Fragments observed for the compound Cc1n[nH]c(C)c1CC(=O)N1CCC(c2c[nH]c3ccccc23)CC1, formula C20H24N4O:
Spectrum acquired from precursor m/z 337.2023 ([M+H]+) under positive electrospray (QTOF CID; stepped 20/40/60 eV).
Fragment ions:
strong (>30%): 109.0765 337.2029
medium (5-30%): 84.0813 137.0714 201.1390
weak (<5%): 68.0501 184.1125
